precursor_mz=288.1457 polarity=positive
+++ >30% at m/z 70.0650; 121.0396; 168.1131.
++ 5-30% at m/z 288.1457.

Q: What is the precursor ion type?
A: [M+H]+
Q: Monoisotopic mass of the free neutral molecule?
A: 287.1382
Q: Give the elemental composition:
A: C14H17N5O2
Q: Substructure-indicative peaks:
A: 70.0650 = pyrrolinium (proline/pyrrolidine immonium)
Q: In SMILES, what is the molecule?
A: CCc1nc(C2CCCN2C(=O)Nc2ccncc2)no1
Q: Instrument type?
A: Orbitrap ID-X
Q: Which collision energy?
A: 20% (normalized)
